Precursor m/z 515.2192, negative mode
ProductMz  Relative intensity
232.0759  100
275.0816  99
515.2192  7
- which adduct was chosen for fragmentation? [M-H]-
- What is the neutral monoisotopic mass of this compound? 516.2274
- Neutral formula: C31H28N6O2
- What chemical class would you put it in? Isoindoles and derivatives / Isoindolines
- Suggested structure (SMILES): c1cc2ccn(Cc3cn(C)cn3)c2cc1CNCc1[nH]c2ccccc2c1C1NC(=O)c2ccc(O)cc21
- Which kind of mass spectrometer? Orbitrap ID-X
- CE: 30% (normalized)
